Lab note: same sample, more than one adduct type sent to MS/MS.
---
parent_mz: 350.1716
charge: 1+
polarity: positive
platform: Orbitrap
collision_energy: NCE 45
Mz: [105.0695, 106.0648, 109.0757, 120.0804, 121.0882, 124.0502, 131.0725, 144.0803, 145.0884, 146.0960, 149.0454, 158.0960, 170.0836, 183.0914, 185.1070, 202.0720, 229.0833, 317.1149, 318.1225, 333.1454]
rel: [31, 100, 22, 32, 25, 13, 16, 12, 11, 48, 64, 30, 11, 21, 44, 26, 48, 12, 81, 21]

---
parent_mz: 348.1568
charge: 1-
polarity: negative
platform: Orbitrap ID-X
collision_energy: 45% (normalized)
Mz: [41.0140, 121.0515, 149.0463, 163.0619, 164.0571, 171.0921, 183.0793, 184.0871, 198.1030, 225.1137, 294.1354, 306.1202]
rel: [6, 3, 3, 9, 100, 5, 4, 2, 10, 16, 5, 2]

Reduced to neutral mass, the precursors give 349.1643 from 350.1716 as [M+H]+; 349.1641 from 348.1568 as [M-H]-.
1. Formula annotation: C18H19N7O
2. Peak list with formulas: from the [M-H]- precursor, 198.1030 C12H12N3-; 183.0793 C11H9N3-; 171.0921 C11H11N2-; 164.0571 C6H6N5O-; 121.0515 C5H5N4-
3. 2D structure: Cc1ccc(C)cc1-n1ncc(Nc2nc3c(cnn3C)c(=O)[nH]2)c1C
